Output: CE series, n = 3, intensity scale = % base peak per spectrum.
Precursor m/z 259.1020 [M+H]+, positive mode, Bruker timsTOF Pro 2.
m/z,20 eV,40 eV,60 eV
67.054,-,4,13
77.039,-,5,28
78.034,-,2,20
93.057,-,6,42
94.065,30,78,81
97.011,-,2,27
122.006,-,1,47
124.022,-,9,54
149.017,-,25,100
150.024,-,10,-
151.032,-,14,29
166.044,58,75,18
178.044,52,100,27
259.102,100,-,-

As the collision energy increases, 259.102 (C13H15N4S+) gives way to 149.017 (C7H5N2S+) as the dominant ion.
Which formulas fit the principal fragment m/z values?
178.044 C8H8N3S+, 166.044 C7H8N3S+, 151.032 C7H7N2S+, 150.024 C7H6N2S+, 149.017 C7H5N2S+, 94.065 C6H8N+, 93.057 C6H7N+, 78.034 C5H4N+
Chemical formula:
C13H14N4S
What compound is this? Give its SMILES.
Cc1cc2c(NCCc3ccc[nH]3)ncnc2s1
What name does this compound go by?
6-methyl-N-[2-(1H-pyrrol-2-yl)ethyl]thieno[2,3-d]pyrimidin-4-amine
